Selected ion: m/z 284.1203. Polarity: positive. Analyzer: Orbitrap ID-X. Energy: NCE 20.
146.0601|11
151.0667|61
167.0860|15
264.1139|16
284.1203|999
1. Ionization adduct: [M+H]+
2. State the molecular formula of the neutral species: C16H14FN3O
3. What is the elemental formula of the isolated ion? C16H15FN3O+
4. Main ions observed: 151.0667 C8H8FN2+
5. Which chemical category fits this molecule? Diazanaphthalenes / Benzodiazines
6. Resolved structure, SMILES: Cc1ccccc1-n1c(CF)nc2ccc(N)cc2c1=O
7. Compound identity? afloqualone
